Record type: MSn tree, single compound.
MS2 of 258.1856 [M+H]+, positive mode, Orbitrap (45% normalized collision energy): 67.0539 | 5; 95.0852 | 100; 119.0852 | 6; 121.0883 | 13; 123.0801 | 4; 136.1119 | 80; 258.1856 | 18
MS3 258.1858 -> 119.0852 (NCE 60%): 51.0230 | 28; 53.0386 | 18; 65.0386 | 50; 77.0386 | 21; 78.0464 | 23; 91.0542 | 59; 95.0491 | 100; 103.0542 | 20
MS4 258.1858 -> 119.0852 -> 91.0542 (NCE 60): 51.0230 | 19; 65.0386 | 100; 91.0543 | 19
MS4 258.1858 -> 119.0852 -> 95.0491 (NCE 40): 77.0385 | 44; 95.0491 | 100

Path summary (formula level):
C17H24NO+ -(C8H13NO)-> C9H11+ -(C2H4)-> C7H7+
- Molecular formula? C17H23NO
- Likely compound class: Lipids and lipid-like molecules > Prenol lipids > Monoterpenoids
- Tentative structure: Cc1cc(C)c(NC(=O)C2CC3CCC2C3)c(C)c1
